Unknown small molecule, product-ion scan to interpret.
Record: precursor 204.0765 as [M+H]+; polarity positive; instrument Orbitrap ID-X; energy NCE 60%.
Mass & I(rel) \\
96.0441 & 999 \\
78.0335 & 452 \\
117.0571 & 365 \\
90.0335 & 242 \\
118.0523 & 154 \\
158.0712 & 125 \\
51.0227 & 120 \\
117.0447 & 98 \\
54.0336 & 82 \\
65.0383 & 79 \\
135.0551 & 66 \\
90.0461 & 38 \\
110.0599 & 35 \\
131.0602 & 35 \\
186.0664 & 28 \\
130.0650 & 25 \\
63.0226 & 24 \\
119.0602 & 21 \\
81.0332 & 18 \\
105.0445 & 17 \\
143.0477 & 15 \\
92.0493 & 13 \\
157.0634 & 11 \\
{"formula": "C10H9N3O2", "smiles": "Cc1cc(C(=O)O)nn1-c1ccccn1"}
